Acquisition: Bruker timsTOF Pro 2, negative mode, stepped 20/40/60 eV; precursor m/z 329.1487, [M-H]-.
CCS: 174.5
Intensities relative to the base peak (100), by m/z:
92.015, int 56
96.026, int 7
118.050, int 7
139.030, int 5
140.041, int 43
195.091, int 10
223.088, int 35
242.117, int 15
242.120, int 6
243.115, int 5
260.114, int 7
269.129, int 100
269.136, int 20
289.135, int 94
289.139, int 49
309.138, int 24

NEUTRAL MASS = 330.1555
PRECURSOR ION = C16H20F3N2O2-
FORMULA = C16H21F3N2O2
SMILES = CCOCc1ccccc1CNC(=O)C1CNCC1C(F)(F)F
NAME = (3S,4S)-N-{[2-(ethoxymethyl)phenyl]methyl}-4-(trifluoromethyl)pyrrolidine-3-carboxamide
